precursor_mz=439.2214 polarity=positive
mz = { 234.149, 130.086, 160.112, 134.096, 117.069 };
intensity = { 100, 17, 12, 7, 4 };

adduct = [M+H]+
candidate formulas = C20H34Cl2F2N4 (+2.9 ppm), C25H30N2O5 (-3.1 ppm), C19H28F2N8S (+3.5 ppm), C18H36ClN4O4P (-4.9 ppm); 68 CHNOPSFCl formulas within 5 ppm
formula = C25H30N2O5
class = Amino acids, peptides, and analogues
smiles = CCOC(=O)C(CCc1ccccc1)NC(C)C(=O)N1Cc2ccccc2CC1C(=O)O
name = quinapril
instrument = Orbitrap ID-X
collision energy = 30% (normalized)
